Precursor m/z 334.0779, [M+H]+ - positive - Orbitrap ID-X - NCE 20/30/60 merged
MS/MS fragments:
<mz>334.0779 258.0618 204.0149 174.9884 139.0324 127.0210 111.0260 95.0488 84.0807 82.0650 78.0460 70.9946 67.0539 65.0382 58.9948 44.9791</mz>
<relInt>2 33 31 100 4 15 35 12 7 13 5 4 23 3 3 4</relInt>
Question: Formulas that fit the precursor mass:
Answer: C13H19NO5S2 (+0.5 ppm), C9H7F4N9O (-1.0 ppm), C8H20ClN5O3S2 (+3.0 ppm), C14H21ClNO2PS (-3.9 ppm); 39 CHNOPSFCl formulas within 5 ppm
Question: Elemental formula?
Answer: C13H19NO5S2
Question: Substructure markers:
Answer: 84.0807 = tetrahydropyridinium (piperidine type)
Question: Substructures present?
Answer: carboxylic acid; sulfonamide; piperidine; thiophene
Question: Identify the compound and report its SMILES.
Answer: Cc1cc(S(=O)(=O)N2CCC(OCC(=O)O)CC2)c(C)s1
